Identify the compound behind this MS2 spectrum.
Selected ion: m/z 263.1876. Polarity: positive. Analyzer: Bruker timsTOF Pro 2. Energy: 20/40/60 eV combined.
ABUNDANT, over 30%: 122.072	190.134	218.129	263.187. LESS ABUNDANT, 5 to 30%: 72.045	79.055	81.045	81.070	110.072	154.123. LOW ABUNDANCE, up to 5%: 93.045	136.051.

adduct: [M+H]+
precursor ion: C14H23N4O+
neutral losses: C2H7N (dimethylamine or ethylamine) to 218.129
formula: C14H22N4O
groups: amide; aniline nitrogen; pyrimidine
smiles: Cc1nccc(NCC2(C(=O)N(C)C)CCCC2)n1
name: N,N-dimethyl-1-{[(2-methylpyrimidin-4-yl)amino]methyl}cyclopentane-1-carboxamide
